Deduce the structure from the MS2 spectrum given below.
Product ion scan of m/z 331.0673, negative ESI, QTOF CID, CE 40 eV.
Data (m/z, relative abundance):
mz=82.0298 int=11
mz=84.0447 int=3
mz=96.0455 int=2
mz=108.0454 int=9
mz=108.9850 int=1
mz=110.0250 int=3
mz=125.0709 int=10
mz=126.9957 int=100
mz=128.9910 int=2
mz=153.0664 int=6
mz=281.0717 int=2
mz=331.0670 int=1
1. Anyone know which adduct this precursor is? [M-H]-
2. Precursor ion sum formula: C14H14ClF2N2O3-
3. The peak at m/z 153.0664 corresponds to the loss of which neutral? C7H5ClF2O
4. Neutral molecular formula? C14H15ClF2N2O3
5. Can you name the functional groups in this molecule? amide, lactam, benzene ring, aryl chloride
6. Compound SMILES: O=C1CCC(NC(=O)c2ccc(OC(F)F)c(Cl)c2)CCN1
